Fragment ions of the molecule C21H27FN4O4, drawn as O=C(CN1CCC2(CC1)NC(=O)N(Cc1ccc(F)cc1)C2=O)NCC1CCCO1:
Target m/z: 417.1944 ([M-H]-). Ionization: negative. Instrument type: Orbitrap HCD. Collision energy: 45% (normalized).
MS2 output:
[41.998, 94%] "CNO-";[58.029, 9%] "C2H4NO-";[139.087, 10%] "C7H11N2O-";[142.086, 11%] "C7H12NO2-";[157.097, 12%] "C7H13N2O2-";[169.098, 7%] "C8H13N2O2-";[183.113, 5%] "C9H15N2O2-";[223.144, 43%] "C12H19N2O2-";[229.077, 11%];[231.093, 42%];[247.125, 4%] "C14H16FN2O-";[260.083, 18%];[288.114, 100%];[290.130, 20%];[374.188, 42%] "C20H25FN3O3-";[417.193, 84%] "C21H26FN4O4-"
